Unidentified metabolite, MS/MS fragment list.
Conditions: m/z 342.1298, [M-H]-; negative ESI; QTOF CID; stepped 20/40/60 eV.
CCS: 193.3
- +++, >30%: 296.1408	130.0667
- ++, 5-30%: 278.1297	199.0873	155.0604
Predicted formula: C18H21N3O2S
SMILES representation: Cc1ccc2cc(C(=O)N3CSCC3C(=O)NCC3CC3)[nH]c2c1
